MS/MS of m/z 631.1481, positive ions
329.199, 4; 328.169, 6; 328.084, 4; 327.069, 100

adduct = [2M+Na]+
formula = C13H15ClF2N2O2
smiles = C(NC1CCC(=O)NC1)c1cc(Cl)ccc1OC(F)F
instrument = Bruker timsTOF Pro 2
collision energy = 20 eV
ccs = 236.4
